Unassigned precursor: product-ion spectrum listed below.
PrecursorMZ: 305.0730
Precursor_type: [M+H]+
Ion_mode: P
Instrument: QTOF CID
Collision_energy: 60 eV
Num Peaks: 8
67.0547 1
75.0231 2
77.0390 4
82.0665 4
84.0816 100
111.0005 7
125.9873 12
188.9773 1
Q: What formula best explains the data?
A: C12H17ClN2O3S
Q: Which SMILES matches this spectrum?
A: C1CCC(NS(=O)(=O)c2ccc(OC)c(Cl)c2)CN1
